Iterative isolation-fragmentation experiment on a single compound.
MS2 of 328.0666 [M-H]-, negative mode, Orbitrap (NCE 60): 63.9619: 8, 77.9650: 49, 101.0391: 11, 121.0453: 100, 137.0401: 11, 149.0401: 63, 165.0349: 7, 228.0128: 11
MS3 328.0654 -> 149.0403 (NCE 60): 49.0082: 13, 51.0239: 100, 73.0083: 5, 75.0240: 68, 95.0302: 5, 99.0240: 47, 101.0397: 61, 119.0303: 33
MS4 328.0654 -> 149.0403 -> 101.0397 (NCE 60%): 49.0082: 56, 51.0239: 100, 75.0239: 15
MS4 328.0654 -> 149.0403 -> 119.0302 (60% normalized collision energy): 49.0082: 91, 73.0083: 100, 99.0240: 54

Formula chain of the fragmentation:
C14H15FNO5S- -(C5H9NO4S)-> C9H6FO- -(CHFO)-> C8H5-
C14H15FNO5S- -(C5H9NO4S)-> C9H6FO- -(CH2O)-> C8H4F-
Formula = C14H16FNO5S
Smiles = Cc1c(S(=O)(=O)NC(C(=O)O)C(C)C)oc2ccc(F)cc12
